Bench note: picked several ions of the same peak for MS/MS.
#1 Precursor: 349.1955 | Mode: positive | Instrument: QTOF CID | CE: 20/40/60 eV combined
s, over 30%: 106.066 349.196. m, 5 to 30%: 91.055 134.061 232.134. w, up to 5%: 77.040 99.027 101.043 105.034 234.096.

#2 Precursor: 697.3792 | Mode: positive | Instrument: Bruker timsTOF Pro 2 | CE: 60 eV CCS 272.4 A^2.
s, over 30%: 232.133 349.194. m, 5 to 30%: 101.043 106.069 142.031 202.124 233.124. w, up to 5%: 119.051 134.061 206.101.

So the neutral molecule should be 348.1882 from 349.1955 as [M+H]+, 348.1860 from 697.3792 as [2M+H]+.
Give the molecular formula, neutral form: C19H28N2O2S. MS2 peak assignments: from the [M+H]+ precursor, 232.134 C14H18NO2+; 134.061 C8H8NO+; 106.066 C7H8N+; 101.043 C5H9S+; 91.055 C7H7+. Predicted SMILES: O=C(NCC1CCCS1)c1ccc(CN2CCC(CO)CC2)cc1.
